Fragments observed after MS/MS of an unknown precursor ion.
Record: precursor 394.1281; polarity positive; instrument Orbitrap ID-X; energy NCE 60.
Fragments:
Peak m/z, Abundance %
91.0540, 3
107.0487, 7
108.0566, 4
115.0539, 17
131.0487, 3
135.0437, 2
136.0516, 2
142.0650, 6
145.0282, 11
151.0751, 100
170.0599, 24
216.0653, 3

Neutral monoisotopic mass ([M+H]+): 394.1281 - 1.0073 = 393.1208 Da
Candidates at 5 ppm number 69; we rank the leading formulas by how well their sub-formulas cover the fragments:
C22H19NO6 -1.1 ppm, 100%
C17H20ClN5O4 +1.1 ppm, 100%
C16H20N5O5P +1.6 ppm, 100%
Result: C22H19NO6 (-1.1 ppm, RDBE 14). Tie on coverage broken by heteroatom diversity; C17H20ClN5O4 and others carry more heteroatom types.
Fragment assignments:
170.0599 C11H8NO+, loss of C11H12O5
151.0751 C9H11O2+, loss of C13H9NO4
145.0282 C9H5O2+, loss of C13H15NO4
142.0650 C10H8N+, loss of C12H12O6
107.0487 C7H7O+, loss of C15H13NO5; hydroxybenzyl
Confirmed: COc1ccc(CC(=O)OCc2cc(-c3cc4ccccc4o3)on2)cc1OC (C22H19NO6).
